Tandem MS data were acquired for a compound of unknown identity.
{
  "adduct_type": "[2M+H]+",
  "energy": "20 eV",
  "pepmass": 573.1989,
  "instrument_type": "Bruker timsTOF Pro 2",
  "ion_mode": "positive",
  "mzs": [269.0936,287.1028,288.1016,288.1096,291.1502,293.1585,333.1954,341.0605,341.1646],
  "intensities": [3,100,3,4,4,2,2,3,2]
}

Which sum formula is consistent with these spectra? C15H14N2O4
Assigned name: 2-{[(2-oxo-1,2-dihydroquinolin-4-yl)methyl]carbamoyl}cyclopropane-1-carboxylic acid
Output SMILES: c1c(CNC(=O)C2CC2C(=O)O)c2ccccc2[nH]c1=O
